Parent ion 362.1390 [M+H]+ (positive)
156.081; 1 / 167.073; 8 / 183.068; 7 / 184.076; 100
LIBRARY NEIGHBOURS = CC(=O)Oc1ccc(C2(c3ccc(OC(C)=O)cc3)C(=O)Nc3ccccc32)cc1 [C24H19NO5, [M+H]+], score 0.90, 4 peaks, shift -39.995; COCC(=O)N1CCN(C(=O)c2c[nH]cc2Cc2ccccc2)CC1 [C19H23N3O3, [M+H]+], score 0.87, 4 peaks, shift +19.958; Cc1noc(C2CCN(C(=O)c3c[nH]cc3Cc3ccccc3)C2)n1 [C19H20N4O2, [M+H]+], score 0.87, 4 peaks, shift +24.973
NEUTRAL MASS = 361.1314
FORMULA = C22H19NO4
FRAGMENTS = 184.076 C12H10NO+; 183.068 C12H9NO+; 167.073 C12H9N+
GROUPS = ester; benzene ring; pyridine
SMILES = CC(=O)Oc1ccc(C(c2ccc(OC(C)=O)cc2)c2ccccn2)cc1
NAME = bisacodyl
INSTRUMENT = Orbitrap ID-X
COLLISION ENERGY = NCE 60
